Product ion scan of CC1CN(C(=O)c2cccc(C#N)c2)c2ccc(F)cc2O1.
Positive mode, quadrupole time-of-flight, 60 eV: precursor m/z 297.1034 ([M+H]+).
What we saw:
74.0157 ... 3; 75.0230 ... 12 "C6H3+"; 76.0189 ... 2; 102.0346 ... 100; 130.0302 ... 12; 130.0409 ... 12 "C9H6O+"
